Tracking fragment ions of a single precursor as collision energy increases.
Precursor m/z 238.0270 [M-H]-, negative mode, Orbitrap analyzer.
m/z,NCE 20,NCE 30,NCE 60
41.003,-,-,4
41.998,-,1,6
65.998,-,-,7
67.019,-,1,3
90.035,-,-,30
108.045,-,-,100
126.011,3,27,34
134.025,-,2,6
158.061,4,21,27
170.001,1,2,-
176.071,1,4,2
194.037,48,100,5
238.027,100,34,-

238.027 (C11H9ClNO3-) is most intense at low collision energy but is overtaken by 108.045 (C6H6NO-) at high collision energy.
{"formula": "C11H10ClNO3", "smiles": "C1CC1C(=O)Nc1ccc(C(=O)O)c(Cl)c1"}
